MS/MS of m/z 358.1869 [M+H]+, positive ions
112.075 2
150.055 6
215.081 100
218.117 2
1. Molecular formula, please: C18H23N5O3
2. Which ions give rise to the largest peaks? 215.081 C12H11N2O2+
3. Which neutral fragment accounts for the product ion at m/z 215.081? C6H13N3O
4. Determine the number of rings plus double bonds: 10
5. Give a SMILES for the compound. COc1ccccc1-n1ncc(C(=O)N2CCN(CC(N)=O)CC2)c1C
6. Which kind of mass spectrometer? Orbitrap ID-X
7. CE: NCE 30%
